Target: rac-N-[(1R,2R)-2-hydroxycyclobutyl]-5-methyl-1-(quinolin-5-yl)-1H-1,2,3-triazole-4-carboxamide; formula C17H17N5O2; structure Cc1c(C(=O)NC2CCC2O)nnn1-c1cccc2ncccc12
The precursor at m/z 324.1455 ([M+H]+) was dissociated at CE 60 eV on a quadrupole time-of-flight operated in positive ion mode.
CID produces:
- BIG PEAKS (over 30%): 168.0695, 171.0560, 181.0769
- MID-SIZE PEAKS (5 to 30%): 116.0503, 128.0510, 129.0578, 142.0553, 143.0613, 154.0659, 183.0915
- SMALL PEAKS (up to 5%): 89.0391, 127.0554, 141.0581, 179.0610, 208.0874
CCS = 190.2
